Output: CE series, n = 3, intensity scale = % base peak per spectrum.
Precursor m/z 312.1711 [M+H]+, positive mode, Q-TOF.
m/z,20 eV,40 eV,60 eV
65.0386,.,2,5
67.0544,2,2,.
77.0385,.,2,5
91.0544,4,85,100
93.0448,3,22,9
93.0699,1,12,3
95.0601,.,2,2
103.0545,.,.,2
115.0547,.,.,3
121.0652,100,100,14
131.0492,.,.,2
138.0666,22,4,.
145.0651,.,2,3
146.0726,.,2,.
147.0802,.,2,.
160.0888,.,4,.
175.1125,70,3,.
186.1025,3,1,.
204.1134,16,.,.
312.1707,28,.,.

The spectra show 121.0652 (C8H9O+) as the strongest signal at low energy, with 91.0544 (C7H7+) taking its place at high energy.
What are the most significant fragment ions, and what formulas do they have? 204.1134 C11H14N3O+; 175.1125 C12H15O+; 138.0666 C6H8N3O+; 121.0652 C8H9O+; 93.0699 C7H9+; 93.0448 C5H5N2+; 91.0544 C7H7+. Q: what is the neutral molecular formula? C18H21N3O2. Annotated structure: COc1ccccc1C1(CNC(=O)c2cnc(C)cn2)CCC1.
